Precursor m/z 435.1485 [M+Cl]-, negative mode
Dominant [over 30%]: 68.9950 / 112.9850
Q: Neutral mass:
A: 400.1787
Q: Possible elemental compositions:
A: C25H24N2O3 (+1.0 ppm), C17H34ClO6P (+2.4 ppm), C13H24F4N8S (+2.6 ppm), C20H24F4N2O2 (+4.3 ppm); 53 CHNOPSFCl formulas within 5 ppm
Q: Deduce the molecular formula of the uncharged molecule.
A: C25H24N2O3
Q: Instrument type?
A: Orbitrap ID-X
Q: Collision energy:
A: 60% (normalized)
